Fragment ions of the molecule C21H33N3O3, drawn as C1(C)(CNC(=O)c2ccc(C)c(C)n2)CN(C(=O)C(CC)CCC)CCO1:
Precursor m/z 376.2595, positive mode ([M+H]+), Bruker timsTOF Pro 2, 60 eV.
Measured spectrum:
-----
77.0391,10 C6H5+
79.0547,12 C6H7+
94.0653,6 C6H8N+
96.0809,6 C6H10N+
106.0652,100 C7H8N+
114.0915,15 C6H12NO+
124.0760,5 C7H10NO+
134.0603,14 C8H8NO+
-----
Collision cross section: 194.8
